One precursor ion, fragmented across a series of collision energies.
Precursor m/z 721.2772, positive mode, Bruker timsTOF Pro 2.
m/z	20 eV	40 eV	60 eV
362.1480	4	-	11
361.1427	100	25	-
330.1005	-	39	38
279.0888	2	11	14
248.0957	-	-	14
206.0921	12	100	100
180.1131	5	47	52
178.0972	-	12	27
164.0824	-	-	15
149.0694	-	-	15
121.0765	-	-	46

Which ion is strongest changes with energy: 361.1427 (C18H22ClN4O2+) at the low end, 206.0921 (C10H12N3O2+) at the high end.
Precursor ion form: [2M+H]+
Molecular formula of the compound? C18H21ClN4O2
Report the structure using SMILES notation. CN1C(=O)CC(C(=O)NCCc2cccc(Cl)c2)C1c1cnn(C)c1
